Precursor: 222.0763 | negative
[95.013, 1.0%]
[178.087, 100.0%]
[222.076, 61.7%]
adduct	[M-H]-
neutral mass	223.0845
candidate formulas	C12H14FNS (+2.1 ppm), C9H15F2NOS (-3.0 ppm), C11H13NO4 (-4.0 ppm); 4 CHNOPSFCl formulas within 5 ppm
formula	C11H13NO4
precursor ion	C11H12NO4-
fragments	178.087 C10H12NO2-
name	1-(furan-2-carbonyl)piperidine-2-carboxylic acid
smiles	O=C(O)C1CCCCN1C(=O)c1ccco1
instrument	Orbitrap ID-X
collision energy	20% (normalized)
